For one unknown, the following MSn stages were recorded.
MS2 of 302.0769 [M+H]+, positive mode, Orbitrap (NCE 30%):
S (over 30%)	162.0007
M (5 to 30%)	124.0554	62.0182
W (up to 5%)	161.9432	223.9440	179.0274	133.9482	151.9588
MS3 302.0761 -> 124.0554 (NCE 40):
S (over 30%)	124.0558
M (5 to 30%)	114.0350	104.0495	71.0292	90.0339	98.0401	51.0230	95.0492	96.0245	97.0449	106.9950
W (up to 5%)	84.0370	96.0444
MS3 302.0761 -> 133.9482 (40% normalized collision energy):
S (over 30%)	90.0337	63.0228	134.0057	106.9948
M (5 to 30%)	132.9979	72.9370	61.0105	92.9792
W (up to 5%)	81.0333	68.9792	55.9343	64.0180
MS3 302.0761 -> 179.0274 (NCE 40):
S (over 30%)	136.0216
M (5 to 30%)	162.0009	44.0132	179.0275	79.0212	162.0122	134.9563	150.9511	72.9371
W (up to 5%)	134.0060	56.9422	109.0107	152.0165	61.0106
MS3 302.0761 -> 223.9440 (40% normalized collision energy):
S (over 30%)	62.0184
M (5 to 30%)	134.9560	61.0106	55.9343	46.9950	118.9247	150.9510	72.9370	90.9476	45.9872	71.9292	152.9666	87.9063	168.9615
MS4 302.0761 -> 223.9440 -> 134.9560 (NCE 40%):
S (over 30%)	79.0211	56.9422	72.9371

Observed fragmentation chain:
C15H13FN3OS+ -(C8H6N2OS)-> C7H7FN+
C15H13FN3OS+ -(C7H6FN)-> C8H7N2OS+
Formula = C15H12FN3OS
Smiles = CC(NC(=O)c1ccc2ncsc2c1)c1ncccc1F
